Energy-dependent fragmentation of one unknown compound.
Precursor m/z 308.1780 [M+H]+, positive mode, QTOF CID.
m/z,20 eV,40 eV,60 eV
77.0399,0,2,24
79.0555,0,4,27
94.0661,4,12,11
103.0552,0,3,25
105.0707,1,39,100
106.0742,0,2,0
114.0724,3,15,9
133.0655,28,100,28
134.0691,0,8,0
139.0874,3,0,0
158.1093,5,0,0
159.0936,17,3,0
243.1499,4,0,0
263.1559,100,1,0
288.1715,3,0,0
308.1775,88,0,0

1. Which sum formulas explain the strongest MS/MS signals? 263.1559 C15H20FN2O+; 159.0936 C7H12FN2O+; 114.0724 C6H9FN+
2. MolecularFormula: C16H22FN3O2
3. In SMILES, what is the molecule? Cc1cc(C)cc(C(=O)NCC2CC(F)CN2CC(N)=O)c1
